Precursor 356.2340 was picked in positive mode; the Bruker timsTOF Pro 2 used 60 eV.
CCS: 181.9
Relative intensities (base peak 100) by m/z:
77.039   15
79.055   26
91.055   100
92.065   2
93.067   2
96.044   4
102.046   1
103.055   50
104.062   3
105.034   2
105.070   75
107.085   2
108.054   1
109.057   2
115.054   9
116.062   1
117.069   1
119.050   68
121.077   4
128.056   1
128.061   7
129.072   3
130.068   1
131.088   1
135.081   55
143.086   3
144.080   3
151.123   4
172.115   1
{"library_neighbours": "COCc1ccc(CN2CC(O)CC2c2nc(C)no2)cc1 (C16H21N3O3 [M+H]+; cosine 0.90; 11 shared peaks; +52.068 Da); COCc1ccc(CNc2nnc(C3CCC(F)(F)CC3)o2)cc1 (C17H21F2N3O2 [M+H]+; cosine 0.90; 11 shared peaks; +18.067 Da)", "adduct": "[M+H]+", "candidate_formulas": "C21H29N3O2 (+2.1 ppm), C11H27F2N9O2 (+3.2 ppm), C13H33N5O4S (+3.9 ppm), C18H33N3O2S (-7.4 ppm), C18H30F5N (-8.8 ppm); 31 CHNOPSFCl formulas within 10 ppm", "formula": "C21H29N3O2", "groups": "methoxy, tertiary amine, benzene ring, pyridine, pyrrolidine", "smiles": "COCc1ccc(CN2CCC(Oc3ccnc(CN(C)C)c3)C2)cc1"}
